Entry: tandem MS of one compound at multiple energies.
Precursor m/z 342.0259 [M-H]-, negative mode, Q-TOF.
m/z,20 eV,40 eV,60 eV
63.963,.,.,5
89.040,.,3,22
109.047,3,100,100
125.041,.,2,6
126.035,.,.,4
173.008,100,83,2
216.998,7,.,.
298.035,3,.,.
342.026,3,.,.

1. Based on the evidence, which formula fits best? C14H11F2NO5S
2. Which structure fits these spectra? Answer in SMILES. Cc1cc(S(=O)(=O)Nc2c(O)cccc2F)cc(C(=O)O)c1F
